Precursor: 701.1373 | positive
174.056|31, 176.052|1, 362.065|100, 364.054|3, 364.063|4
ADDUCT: [2M+Na]+
FORMULA: C13H16F3NO4S
FRAGMENTS: 174.056 C5H13NNaO2S+
RDBE: 5
SMILES: CCS(=O)(=O)CCN(C)C(=O)c1ccc(C(F)(F)F)cc1O
INSTRUMENT: Bruker timsTOF Pro 2
COLLISION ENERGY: 40 eV
CCS: 240.1
